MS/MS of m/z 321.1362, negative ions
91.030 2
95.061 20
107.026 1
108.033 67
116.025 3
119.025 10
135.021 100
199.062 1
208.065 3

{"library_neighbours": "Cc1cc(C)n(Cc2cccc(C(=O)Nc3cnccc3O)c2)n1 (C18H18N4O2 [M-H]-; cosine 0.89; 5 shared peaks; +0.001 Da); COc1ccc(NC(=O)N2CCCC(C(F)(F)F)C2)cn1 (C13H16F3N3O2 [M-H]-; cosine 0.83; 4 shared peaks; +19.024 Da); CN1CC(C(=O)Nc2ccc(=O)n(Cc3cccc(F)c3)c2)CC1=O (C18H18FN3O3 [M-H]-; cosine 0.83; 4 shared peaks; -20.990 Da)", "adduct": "[M-H]-", "formula": "C18H18N4O2", "fragments": "135.021 C6H3N2O2-; 108.033 C5H4N2O-; 95.061 C5H7N2-", "rdbe": "12", "name": "4-[(3,5-dimethyl-1H-pyrazol-1-yl)methyl]-N-(4-hydroxypyridin-3-yl)benzamide", "smiles": "Cc1cc(C)n(Cc2ccc(C(=O)Nc3cnccc3O)cc2)n1", "instrument": "Bruker timsTOF Pro 2", "collision_energy": "60 eV", "ccs": "185.7"}
